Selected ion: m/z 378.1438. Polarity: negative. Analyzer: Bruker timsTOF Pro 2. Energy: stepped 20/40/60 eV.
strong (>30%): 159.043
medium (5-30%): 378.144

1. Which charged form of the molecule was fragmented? [M-H]-
2. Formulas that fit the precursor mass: C13H28ClF2N3O3S (+0.7 ppm), C19H20F3N3O2 (+0.8 ppm), C10H27Cl2N7O4 (+2.4 ppm), C14H18F5N7 (-8.7 ppm); 92 CHNOPSFCl formulas within 10 ppm
3. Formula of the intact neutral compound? C19H20F3N3O2
4. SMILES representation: c1(C(F)(F)F)cccc(CC(=O)NCc2cccnc2N2CCOCC2)c1
